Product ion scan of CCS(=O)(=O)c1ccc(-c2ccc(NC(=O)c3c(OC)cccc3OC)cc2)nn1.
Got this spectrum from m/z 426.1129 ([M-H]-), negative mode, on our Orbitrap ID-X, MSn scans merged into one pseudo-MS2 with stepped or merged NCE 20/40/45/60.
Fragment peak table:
m/z | 41.998 | 63.962 | 93.001 | 93.034 | 142.030 | 156.046 | 166.030 | 184.040 | 224.083 | 260.038 | 288.044 | 426.113
norm. int. | 13 | 33 | 14 | 19 | 13 | 21 | 11 | 100 | 27 | 14 | 17 | 99
assignment | CNO- | O2S- | C2H5O2S- | C6H5O- | - | - | - | - | - | - | C13H10N3O3S- | C21H20N3O5S-
